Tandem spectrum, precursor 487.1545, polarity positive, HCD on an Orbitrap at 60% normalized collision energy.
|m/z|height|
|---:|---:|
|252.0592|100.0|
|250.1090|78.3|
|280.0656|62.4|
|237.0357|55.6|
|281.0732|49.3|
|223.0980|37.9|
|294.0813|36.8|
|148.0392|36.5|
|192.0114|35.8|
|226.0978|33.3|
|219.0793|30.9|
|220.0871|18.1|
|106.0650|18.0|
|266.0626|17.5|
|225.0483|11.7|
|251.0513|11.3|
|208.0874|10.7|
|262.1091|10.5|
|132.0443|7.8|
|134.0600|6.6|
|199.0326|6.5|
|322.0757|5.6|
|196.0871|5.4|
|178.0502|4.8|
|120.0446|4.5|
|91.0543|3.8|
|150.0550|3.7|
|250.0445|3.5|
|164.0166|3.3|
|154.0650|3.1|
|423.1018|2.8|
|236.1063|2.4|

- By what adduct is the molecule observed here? [M+H]+
- what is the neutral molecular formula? C25H22N6O3S
- Precursor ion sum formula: C25H23N6O3S+
- Fragmentation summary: 294.0813 C15H12N5S+, 280.0656 C14H10N5S+, 250.1090 C14H12N5+, 192.0114 C9H6NO2S+, 148.0392 C8H6NO2+, 134.0600 C8H8NO+, 132.0443 C8H6NO+, 106.0650 C7H8N+
- DBE: 18
- Translate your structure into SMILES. CCOC(=O)c1ccccc1NC(=O)CSc1nnc2c3cc(-c4ccc(C)cc4)nn3ccn12
